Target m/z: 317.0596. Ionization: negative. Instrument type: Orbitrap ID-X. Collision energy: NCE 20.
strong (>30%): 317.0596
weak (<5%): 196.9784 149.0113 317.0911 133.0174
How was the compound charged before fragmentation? [M-H]-. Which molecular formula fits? C15H14N2O4S. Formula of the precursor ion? C15H13N2O4S-. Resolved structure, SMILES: c1ccccc1CN(C)S(=O)(=O)c1ccc2[nH]c(=O)oc2c1.
